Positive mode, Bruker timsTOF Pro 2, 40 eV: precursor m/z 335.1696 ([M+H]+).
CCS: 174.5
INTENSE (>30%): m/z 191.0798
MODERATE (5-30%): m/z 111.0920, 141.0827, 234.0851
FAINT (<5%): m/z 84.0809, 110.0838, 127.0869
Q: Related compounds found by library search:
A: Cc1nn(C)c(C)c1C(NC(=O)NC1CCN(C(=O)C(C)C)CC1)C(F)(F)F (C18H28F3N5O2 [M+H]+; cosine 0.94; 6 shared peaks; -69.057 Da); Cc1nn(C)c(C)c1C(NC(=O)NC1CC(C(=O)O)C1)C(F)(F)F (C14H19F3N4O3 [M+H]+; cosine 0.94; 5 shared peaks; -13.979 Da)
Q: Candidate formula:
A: C14H21F3N4O2
Q: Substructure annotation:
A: alcohol; urea; pyrazole; trifluoromethyl
Q: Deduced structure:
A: Cc1nn(C)c(C)c1C(NC(=O)NCC1(CO)CC1)C(F)(F)F
